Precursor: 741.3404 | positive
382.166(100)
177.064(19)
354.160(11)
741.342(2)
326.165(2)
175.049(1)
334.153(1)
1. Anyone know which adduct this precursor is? [2M+Na]+
2. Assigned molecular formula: C18H22FN5O2
3. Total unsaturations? 10
4. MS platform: Bruker timsTOF Pro 2
5. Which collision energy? stepped 20/40/60 eV
6. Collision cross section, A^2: 270.4
